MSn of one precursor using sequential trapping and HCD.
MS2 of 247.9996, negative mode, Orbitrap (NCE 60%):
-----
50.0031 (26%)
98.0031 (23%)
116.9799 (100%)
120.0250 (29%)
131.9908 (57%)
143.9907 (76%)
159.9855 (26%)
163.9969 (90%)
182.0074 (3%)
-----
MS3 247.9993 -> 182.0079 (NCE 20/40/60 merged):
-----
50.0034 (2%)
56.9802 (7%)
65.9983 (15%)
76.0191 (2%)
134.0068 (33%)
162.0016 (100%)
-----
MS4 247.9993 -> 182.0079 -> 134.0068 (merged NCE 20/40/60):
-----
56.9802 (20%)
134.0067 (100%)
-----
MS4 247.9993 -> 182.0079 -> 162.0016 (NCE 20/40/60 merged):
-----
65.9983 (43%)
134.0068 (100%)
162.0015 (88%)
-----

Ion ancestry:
C9H5F3NO2S- -(CF2O)-> C8H5FNOS- -(CHFO)-> C7H4NS-
C9H5F3NO2S- -(CF2O)-> C8H5FNOS- -(FH)-> C8H4NOS-
1. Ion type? [M-H]-
2. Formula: C9H6F3NO2S
3. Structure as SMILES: O=C(O)c1cc2sccc2n1CC(F)(F)F
